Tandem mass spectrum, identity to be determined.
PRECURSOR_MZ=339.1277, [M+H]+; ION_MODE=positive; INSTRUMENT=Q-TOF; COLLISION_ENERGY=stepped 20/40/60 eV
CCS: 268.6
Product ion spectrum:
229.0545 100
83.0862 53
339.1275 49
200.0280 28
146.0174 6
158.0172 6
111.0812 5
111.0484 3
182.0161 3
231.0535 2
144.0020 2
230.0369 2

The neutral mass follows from [M+H]+ as 339.1277 - 1.0073 = 338.1204 Da.
formula_candidates=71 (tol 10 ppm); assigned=C17H20ClFN2O2; error=+2.0 ppm; rdbe=8
What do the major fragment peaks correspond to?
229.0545 C10H11ClFN2O+, loss of C7H10O
200.0280 C9H8ClFNO+, loss of C8H13NO
158.0172 C7H6ClFN+, loss of C10H15NO2
146.0174 C6H6ClFN+, loss of C11H15NO2
111.0812 C7H11O+, loss of C10H10ClFN2O
111.0484 C6H6FN+, loss of C11H15ClNO2
83.0862 C6H11+, loss of C11H10ClFN2O2
Cleavage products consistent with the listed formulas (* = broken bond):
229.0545 *N1CC(C(=O)Nc2cccc(F)c2Cl)C1
146.0174 *Nc1cccc(F)c1Cl
111.0812 *C(=O)C1CCCCC1
111.0484 *Nc1cccc(F)c1*
Output: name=N-(2-chloro-3-fluorophenyl)-1-cyclohexanecarbonylazetidine-3-carboxamide; formula=C17H20ClFN2O2; smiles=O=C(Nc1cccc(F)c1Cl)C1CN(C(=O)C2CCCCC2)C1
